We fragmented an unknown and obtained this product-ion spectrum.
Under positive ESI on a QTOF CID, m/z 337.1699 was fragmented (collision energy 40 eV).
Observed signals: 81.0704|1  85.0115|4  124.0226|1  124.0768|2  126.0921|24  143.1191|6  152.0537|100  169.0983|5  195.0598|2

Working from [M+H]+: M = 337.1699 - 1.0073 = 336.1626 Da.
Taking C16H24N4O2S from the 43 candidates at 10 ppm (+1.9 ppm error, RDBE 7).
Diagnostic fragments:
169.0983 C8H13N2O2+, loss of C8H12N2S
152.0537 C8H10NS+, loss of C8H15N3O2
143.1191 C7H15N2O+, loss of C9H10N2OS
126.0921 C7H12NO+, loss of C9H13N3OS
So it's CC(NC(=O)N1CCCC(CC(N)=O)C1)c1csc(C2CC2)n1, which fits C16H24N4O2S.
